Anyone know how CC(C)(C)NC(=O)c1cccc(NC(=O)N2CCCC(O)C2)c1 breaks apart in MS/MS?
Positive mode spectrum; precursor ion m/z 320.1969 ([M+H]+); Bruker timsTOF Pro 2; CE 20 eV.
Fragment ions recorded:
84.081;26 [C5H10N+] 102.092;40 [C5H12NO+] 137.072;4 [C7H9N2O+] 246.124;8 [C13H16N3O2+] 247.108;48 [C13H15N2O3+] 264.135;100 [C13H18N3O3+] 302.187;3 [C17H24N3O2+] 320.197;49 [C17H26N3O3+].
